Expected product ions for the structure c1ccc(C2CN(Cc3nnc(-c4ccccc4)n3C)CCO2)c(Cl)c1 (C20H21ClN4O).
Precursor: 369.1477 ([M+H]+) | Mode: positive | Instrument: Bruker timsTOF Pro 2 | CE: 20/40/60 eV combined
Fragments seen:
125.0161	111	C7H6Cl+
130.0661	97	C9H8N+
144.0818	104	C10H10N+
160.0880	228
180.0584	281	C10H11ClN+
210.0689	848	C11H13ClNO+
369.1477	999	C20H22ClN4O+
